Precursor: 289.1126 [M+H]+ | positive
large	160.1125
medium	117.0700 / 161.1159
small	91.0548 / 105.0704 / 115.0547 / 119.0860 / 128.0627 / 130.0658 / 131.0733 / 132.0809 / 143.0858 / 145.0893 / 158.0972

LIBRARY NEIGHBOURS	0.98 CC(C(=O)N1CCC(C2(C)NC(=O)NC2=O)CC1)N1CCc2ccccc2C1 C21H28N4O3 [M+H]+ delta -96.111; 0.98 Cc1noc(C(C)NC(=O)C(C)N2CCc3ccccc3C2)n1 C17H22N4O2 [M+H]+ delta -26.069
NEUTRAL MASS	288.1045
FORMULA	C14H16N4OS
FRAGMENTS	160.1125 C11H14N+, 117.0700 C9H9+
RDBE	9
GROUPS	amide; tertiary amine; benzene ring
SMILES	CC(C(=O)Nc1nncs1)N1CCc2ccccc2C1
NAME	2-(1,2,3,4-tetrahydroisoquinolin-2-yl)-N-(1,3,4-thiadiazol-2-yl)propanamide
INSTRUMENT	Bruker timsTOF Pro 2
COLLISION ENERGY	40 eV
CCS	164.6
